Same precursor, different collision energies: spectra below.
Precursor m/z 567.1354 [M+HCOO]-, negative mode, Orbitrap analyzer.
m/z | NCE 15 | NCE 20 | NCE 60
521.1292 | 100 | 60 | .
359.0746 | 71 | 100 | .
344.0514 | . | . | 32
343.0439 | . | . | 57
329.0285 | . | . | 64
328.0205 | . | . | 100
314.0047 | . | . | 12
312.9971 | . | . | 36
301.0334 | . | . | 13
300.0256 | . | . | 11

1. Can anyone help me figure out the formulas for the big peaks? 521.1292 C24H25O13-, 344.0514 C17H12O8-, 343.0439 C17H11O8-, 301.0334 C15H9O7-, 300.0256 C15H8O7-
2. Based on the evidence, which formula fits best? C24H26O13
3. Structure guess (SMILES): COc1cc(OC)c(-c2coc3cc(OC4OC(CO)C(O)C(O)C4O)c(OC)c(O)c3c2=O)cc1O
